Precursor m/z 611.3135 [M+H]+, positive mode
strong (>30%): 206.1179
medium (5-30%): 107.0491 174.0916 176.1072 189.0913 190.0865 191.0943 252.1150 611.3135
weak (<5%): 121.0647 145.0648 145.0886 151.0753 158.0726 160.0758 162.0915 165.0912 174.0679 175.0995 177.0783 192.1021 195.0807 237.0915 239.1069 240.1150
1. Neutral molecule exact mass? 610.3043
2. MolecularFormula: C37H42N2O6
3. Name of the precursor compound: Liensinine
4. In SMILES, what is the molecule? COc1cc2c(cc1OC)C(Cc1ccc(O)c(Oc3cc4c(cc3OC)CCN(C)C4Cc3ccc(O)cc3)c1)N(C)CC2
5. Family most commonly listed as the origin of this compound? Nelumbonaceae
6. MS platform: Orbitrap ID-X
7. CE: NCE 20/45/60 merged
